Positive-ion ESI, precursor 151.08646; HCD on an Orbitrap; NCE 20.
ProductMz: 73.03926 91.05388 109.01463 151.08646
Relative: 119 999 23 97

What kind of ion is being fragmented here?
[M+H]+
MONOISOTOPIC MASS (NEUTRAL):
150.0793
Formula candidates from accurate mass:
C8H10N2O (-0.9 ppm)
Formula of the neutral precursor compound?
C8H10N2O
Formula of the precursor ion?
C8H11N2O+
Which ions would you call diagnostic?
91.05388 = benzyl/tropylium
Molecular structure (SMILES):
N(Cc1ccccc1)C(N)=O
Library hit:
Benzylurea
